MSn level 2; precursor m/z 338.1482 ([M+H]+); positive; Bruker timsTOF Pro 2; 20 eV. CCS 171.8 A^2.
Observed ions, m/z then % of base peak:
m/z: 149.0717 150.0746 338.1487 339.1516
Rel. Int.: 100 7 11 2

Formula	C17H18F3N3O
Fragments	149.0717 C8H9N2O+
Smiles	CN(C(=O)c1cc2n(n1)CCCC2)C(c1ccccc1)C(F)(F)F
